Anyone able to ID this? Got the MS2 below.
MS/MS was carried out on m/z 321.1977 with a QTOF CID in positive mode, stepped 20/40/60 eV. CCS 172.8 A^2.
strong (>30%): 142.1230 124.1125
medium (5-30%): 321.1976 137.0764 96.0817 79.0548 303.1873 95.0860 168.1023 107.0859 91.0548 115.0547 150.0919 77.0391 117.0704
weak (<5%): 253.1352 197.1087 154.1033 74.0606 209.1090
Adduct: [M+H]+
Fragments: 303.1873 C18H24FN2O+, 168.1023 C9H14NO2+, 142.1230 C8H16NO+, 137.0764 C9H10F+, 124.1125 C8H14N+, 96.0817 C6H10N+, 95.0860 C7H11+, 79.0548 C6H7+
Neutral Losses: H2O (water) to 303.1873
Diagnostic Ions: 91.0548 = benzyl/tropylium, 77.0391 = phenyl
Formula: C18H25FN2O2
Groups: alcohol; urea; benzene ring; piperidine; aryl fluoride
Smiles: Cc1ccc(F)c(CCNC(=O)N2CCC(O)CC23CCC3)c1
